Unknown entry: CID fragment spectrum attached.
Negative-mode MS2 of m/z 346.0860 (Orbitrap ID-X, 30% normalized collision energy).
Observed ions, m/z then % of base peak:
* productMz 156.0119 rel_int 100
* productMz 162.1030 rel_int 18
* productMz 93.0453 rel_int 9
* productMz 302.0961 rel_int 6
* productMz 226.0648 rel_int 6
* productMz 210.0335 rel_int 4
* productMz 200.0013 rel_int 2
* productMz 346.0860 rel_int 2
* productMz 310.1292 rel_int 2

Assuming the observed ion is [M-H]-, M is 346.0860 + 1.0073 = 347.0933 Da.
Filtering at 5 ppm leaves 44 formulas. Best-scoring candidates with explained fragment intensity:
C11H18ClN7O2S +0.4 ppm, 98%
C16H17N3O4S -2.0 ppm, 99%
C15H15FN5O2P -4.2 ppm, 99%
Result: C16H17N3O4S (-2.0 ppm, RDBE 10). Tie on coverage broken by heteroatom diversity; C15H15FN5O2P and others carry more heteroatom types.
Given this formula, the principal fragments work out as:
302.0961 C15H16N3O2S-, loss of carbon dioxide (CO2)
226.0648 C9H12N3O2S-, loss of C7H4O2
210.0335 C8H8N3O2S-, loss of C8H8O2
162.1030 C9H12N3-, loss of C7H4O4S
156.0119 C6H6NO2S-, loss of C10H10N2O2
93.0453 C5H5N2-, loss of C11H11NO4S
Observed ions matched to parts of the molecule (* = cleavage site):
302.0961 *c1cccc(S(=O)(=O)NC2CCc3nc(C)ncc3C2)c1
226.0648 *S(=O)(=O)NC1CCc2nc(C)ncc2C1
210.0335 *c1ncc2c(n1)CCC(NS(*)(=O)=O)C2
162.1030 *NC1CCc2nc(C)ncc2C1
Compound: Cc1ncc2c(n1)CCC(NS(=O)(=O)c1cccc(C(=O)O)c1)C2; Formula: C16H17N3O4S
